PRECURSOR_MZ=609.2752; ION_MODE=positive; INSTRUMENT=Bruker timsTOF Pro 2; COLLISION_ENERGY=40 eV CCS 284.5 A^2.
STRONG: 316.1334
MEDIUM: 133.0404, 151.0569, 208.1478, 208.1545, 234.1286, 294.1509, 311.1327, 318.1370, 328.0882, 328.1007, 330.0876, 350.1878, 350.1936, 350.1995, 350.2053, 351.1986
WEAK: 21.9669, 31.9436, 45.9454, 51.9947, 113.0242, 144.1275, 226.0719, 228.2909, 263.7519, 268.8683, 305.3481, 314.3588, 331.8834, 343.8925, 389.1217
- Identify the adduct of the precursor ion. [2M+Na]+
- Determine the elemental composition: C16H20FNO3
- Major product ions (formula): 234.1286 C14H17FNO+
- Exam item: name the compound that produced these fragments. 2-[1-(2-ethyl-5-fluorobenzoyl)piperidin-2-yl]acetic acid
- Predicted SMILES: CCc1ccc(F)cc1C(=O)N1CCCCC1CC(=O)O
